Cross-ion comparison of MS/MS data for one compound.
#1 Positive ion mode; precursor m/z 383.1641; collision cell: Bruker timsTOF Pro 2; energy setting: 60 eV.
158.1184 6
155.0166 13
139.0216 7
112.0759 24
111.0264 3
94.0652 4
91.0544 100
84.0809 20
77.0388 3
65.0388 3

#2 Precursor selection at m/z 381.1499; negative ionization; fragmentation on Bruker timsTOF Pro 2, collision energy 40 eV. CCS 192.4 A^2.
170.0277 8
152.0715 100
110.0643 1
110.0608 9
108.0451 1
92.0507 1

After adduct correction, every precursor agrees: 382.1568 from 383.1641 as [M+H]+; 382.1572 from 381.1499 as [M-H]-.
formula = C18H26N2O5S
fragments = from the [M-H]- precursor, 170.0277 C7H8NO2S-, 152.0715 C8H10NO2-, 110.0608 C6H8NO-
smiles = CCOC(=O)C1CCN(C(=O)CCNS(=O)(=O)c2ccc(C)cc2)CC1
name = ethyl 1-[3-(4-methylbenzenesulfonamido)propanoyl]piperidine-4-carboxylate
